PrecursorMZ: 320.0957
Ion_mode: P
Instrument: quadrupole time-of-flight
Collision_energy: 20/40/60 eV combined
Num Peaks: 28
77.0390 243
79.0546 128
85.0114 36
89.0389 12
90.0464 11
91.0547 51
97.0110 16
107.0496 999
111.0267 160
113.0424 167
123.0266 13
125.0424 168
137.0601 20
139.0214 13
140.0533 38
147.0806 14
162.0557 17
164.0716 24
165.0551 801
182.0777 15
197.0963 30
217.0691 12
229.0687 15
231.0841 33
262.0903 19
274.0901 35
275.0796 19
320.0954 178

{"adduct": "[M+H]+", "formula": "C16H17NO4S", "groups": "carboxylic acid, amide, benzene ring, thiophene", "smiles": "CC(C(=O)NCc1cccc(OCC(=O)O)c1)c1cccs1", "name": "2-(3-{[2-(thiophen-2-yl)propanamido]methyl}phenoxy)acetic acid"}
